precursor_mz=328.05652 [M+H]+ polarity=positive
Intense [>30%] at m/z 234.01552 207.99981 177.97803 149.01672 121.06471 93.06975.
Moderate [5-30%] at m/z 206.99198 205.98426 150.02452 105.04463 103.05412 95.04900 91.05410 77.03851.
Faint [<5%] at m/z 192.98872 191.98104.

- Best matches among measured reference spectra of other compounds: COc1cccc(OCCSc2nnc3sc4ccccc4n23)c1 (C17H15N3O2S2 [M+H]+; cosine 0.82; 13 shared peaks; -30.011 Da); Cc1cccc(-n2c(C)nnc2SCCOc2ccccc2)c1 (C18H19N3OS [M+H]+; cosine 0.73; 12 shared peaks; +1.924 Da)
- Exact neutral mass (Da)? 327.0500
- Write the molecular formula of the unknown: C16H13N3OS2
- Deduce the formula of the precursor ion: C16H14N3OS2+
- Which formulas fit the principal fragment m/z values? 234.01552 C10H8N3S2+, 207.99981 C8H6N3S2+, 206.99198 C8H5N3S2+, 205.98426 C8H4N3S2+, 121.06471 C8H9O+, 95.04900 C6H7O+, 93.06975 C7H9+, 91.05410 C7H7+
- Are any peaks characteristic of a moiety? 77.03851 = phenyl
- Deduced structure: c1ccc(OCCSc2nnc3sc4ccccc4n23)cc1
- Which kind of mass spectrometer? Orbitrap ID-X
- CE: NCE 45
